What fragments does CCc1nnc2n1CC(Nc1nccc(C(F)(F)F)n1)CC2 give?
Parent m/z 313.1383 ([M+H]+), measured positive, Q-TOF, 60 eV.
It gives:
> 30 %: [102.0161,129.0268,147.0173,150.1036,156.0372,176.0441,182.0539,202.0595]
5–30 %: [78.0351,124.0880,135.0797,144.0379]
CCS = 164.7
